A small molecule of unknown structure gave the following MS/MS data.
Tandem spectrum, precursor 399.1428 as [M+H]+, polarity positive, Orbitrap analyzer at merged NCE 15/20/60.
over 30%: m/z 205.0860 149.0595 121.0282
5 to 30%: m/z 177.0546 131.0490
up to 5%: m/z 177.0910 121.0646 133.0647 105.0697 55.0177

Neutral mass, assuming [M+H]+: 399.1428 - 1.0073 = 398.1355 Da.
My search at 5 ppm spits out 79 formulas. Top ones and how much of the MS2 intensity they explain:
C16H23N4O6P 0.0 ppm, 100%
C17H23ClN4O5 -0.4 ppm, 100%
C22H22O7 -2.6 ppm, 100%
Parsimony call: C22H22O7 (-2.6 ppm, RDBE 12) beats C16H23N4O6P, which covers the fragments equally but needs more heteroatom kinds.
Major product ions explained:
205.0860 C12H13O3+, loss of C10H10O4
177.0910 C11H13O2+, loss of C11H10O5
177.0546 C10H9O3+, loss of C12H14O4
149.0595 C9H9O2+, loss of C13H14O5
131.0490 C9H7O+, loss of C13H16O6
121.0282 C7H5O2+, loss of C15H18O5
Substructures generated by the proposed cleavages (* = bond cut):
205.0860 *C(=O)CCC(=O)c1ccc(OCC)cc1
177.0910 *CCC(=O)c1ccc(OCC)cc1
177.0546 *CC(=O)c1ccc2c(c1)OCCO2
149.0595 *C(=O)c1ccc(OCC)cc1
Structure: C1COc2ccc(C(=O)COC(=O)CCC(=O)c3ccc(OCC)cc3)cc2O1 (C22H22O7).
